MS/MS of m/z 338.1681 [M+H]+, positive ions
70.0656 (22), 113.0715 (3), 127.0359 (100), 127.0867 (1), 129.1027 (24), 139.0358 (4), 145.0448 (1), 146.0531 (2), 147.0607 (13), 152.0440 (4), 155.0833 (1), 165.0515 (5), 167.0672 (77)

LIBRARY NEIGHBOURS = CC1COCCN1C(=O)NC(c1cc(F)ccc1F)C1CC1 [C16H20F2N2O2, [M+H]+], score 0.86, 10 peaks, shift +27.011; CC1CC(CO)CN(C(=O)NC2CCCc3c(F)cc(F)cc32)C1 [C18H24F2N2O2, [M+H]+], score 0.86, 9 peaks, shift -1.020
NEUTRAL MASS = 337.1602
FORMULA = C17H21F2N3O2
FRAGMENTS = 167.0672 C10H9F2+, 165.0515 C10H7F2+, 152.0440 C6H6N3O2+, 147.0607 C10H8F+, 139.0358 C8H5F2+, 129.1027 C6H13N2O+, 127.0359 C7H5F2+, 70.0656 C4H8N+
DIAGNOSTIC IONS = 70.0656 = pyrrolinium (proline/pyrrolidine immonium)
SMILES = C1CC(C(=O)NC)N(C(=O)NC(c2cc(F)ccc2F)C2CC2)C1
INSTRUMENT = Bruker timsTOF Pro 2
COLLISION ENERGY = 40 eV
CCS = 179.3
